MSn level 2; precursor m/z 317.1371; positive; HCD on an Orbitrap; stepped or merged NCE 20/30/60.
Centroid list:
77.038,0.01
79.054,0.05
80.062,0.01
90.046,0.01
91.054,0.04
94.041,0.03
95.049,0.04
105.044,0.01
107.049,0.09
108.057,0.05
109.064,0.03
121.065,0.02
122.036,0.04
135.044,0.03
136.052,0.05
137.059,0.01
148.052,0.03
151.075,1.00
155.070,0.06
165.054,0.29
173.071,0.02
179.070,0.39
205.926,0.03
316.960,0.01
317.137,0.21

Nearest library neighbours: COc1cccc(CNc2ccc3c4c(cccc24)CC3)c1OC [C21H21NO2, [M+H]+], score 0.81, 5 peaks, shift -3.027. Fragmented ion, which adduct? [M+H]+. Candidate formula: C18H20O5. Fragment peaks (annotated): 179.070 C10H11O3+; 165.054 C9H9O3+; 151.075 C9H11O2+; 107.049 C7H7O+; 79.054 C6H7+. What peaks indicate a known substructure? 135.044 = methylenedioxybenzyl or methoxybenzoyl, 107.049 = hydroxybenzyl, 91.054 = benzyl/tropylium. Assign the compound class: Stilbenes. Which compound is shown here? 1,2-bis(3,4-dimethoxyphenyl)ethanone. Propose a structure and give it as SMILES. c1(OC)cc(C(=O)Cc2ccc(OC)c(OC)c2)ccc1OC.
